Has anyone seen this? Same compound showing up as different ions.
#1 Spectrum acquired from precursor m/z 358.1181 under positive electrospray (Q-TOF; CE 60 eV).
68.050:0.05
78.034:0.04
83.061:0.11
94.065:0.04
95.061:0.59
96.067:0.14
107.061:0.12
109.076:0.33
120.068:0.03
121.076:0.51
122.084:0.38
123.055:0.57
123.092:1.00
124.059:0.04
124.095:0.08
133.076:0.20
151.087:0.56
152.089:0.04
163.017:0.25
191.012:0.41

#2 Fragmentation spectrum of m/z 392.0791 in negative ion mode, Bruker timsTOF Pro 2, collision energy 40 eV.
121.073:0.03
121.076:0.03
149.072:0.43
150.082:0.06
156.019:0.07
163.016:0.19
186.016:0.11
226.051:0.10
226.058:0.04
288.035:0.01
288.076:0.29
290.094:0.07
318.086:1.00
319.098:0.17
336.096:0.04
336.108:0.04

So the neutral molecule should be 357.1108 from 358.1181 as [M+H]+, 357.1097 from 392.0791 as [M+Cl]-.
- Give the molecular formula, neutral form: C16H15F4N3O2
- MS2 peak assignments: from the [M+Cl]- precursor, 336.096 C16H13F3N3O2-, 318.086 C16H11F3N3O-, 288.076 C15H9F3N3-, 163.016 C7H3F4-, 149.072 C8H9N2O-
- Structure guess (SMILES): Cc1c[nH]c(C2(NC(=O)c3cccc(C(F)(F)F)c3F)CCOC2)n1
